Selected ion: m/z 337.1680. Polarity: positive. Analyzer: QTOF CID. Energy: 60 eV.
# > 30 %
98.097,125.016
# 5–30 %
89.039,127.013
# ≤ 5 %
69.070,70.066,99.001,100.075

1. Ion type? [M+H]+
2. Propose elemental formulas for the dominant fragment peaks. 125.016 C7H6Cl+, 98.097 C6H12N+, 89.039 C7H5+
3. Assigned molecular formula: C18H25ClN2O2
4. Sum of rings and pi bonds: 7
5. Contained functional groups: amide, tertiary amine, benzene ring, piperidine, morpholine, aryl chloride
6. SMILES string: C1(CN2CCOCC2)CCN(C(=O)Cc2ccc(Cl)cc2)CC1
